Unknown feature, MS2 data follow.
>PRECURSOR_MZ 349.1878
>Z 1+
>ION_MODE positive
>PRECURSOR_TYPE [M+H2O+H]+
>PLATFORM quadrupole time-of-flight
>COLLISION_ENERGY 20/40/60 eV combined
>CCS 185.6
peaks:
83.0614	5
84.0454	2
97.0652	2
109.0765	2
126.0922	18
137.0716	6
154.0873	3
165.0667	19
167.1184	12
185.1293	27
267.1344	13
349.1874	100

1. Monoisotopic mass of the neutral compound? 330.1692
2. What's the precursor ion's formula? C17H25N4O4+
3. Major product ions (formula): 185.1293 C9H17N2O2+, 167.1184 C9H15N2O+, 165.0667 C8H9N2O2+, 137.0716 C7H9N2O+, 126.0922 C7H12NO+, 83.0614 C4H7N2+
4. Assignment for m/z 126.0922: C7H12NO+
5. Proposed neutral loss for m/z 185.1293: C8H8N2O2
6. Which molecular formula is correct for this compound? C17H22N4O3
7. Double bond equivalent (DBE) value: 9
8. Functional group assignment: amide; lactam; alcohol; pyridine; imidazole
9. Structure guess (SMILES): Cc1cccc2nc(CNC(=O)CN3CCCCC(O)C3=O)cn12
